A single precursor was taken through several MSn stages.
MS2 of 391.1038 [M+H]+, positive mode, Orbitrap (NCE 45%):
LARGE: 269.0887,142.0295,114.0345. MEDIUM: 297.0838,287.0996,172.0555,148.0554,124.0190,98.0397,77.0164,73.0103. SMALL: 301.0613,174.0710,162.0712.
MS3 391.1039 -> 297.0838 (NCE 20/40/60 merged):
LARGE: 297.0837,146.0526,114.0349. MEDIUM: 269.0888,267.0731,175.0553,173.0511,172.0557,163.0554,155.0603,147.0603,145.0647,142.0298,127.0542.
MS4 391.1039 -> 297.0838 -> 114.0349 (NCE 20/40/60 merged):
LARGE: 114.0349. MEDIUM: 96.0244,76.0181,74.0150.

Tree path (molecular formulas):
C18H17F2N4O2S+ -(CH6N2OS)-> C17H11F2N2O+
formula: C18H16F2N4O2S
class: Benzene and substituted derivatives / Anilides
smiles: C1OCC2(c3cc(NC(=O)c4ccc(F)cn4)ccc3F)N=C(N)SCC12
